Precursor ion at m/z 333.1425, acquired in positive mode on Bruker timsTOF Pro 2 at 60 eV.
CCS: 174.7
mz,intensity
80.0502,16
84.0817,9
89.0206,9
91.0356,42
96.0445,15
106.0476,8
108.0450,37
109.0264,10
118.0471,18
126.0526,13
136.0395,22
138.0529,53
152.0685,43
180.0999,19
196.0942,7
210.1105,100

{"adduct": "[M+H]+", "precursor_ion": "C15H20F3N2O3+", "fragments": "210.1105 C9H15F3NO+; 180.0999 C8H13F3N+; 152.0685 C6H9F3N+; 138.0529 C5H7F3N+; 136.0395 C7H6NO2+; 118.0471 C5H6F2N+; 96.0445 C5H6NO+; 91.0356 C4H5F2+", "formula": "C15H19F3N2O3", "rdbe": "6", "groups": "amide, pyridine, morpholine, trifluoromethyl", "smiles": "CC1(C)CN(C(=O)COc2cccnc2)CC(C)(C(F)(F)F)O1", "name": "2-(pyridin-3-yloxy)-1-[2,2,6-trimethyl-6-(trifluoromethyl)morpholin-4-yl]ethan-1-one"}
